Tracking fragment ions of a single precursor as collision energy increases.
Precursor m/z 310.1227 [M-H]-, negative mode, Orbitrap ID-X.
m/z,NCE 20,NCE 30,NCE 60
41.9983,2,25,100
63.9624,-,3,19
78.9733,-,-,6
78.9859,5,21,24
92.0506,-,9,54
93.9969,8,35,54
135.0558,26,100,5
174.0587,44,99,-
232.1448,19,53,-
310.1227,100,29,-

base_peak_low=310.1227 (C14H20N3O3S-); base_peak_high=41.9983 (CNO-)
1. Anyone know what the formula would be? C14H21N3O3S
2. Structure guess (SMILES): Cc1ncccc1C(=O)NCC1CCN(S(C)(=O)=O)CC1
